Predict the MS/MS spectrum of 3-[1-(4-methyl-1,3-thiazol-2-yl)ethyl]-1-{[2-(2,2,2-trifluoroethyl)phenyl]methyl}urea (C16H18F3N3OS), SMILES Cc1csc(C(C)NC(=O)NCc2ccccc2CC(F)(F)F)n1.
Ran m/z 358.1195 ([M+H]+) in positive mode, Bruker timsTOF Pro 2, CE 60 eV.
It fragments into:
126.038	999	C6H8NS+
73.011	188
133.045	132	C9H6F+
153.051	59	C9H7F2+
128.034	54
100.022	50	C4H6NS+
